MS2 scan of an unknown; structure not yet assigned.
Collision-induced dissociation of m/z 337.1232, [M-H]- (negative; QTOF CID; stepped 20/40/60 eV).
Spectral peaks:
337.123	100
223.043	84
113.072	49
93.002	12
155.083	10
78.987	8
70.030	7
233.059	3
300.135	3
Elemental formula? C16H22N2O4S. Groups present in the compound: amide; benzene ring; pyrrolidine. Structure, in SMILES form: NC(=O)C1CCN(C(=O)CS(=O)(=O)CCCc2ccccc2)C1.
